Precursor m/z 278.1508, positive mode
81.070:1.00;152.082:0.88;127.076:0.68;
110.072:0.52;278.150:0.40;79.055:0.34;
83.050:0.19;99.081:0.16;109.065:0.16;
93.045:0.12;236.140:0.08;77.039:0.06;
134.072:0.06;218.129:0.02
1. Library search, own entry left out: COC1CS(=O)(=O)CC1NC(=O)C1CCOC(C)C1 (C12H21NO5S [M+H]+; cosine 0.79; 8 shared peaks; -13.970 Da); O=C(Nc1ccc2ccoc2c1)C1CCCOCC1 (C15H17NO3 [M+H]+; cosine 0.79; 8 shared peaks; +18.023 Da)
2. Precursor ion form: [M+H]+
3. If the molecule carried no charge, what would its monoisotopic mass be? 277.1426
4. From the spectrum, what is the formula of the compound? C14H19N3O3
5. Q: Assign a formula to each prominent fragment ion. 152.082 C7H10N3O+; 127.076 C7H11O2+; 110.072 C5H8N3+; 81.070 C6H9+; 79.055 C6H7+
6. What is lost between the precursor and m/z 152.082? C7H10O2
7. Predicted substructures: amide; pyridine
8. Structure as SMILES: CC(=O)Nc1cccnc1NC(=O)C1CCCOCC1
9. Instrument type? Bruker timsTOF Pro 2
10. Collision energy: 20/40/60 eV combined
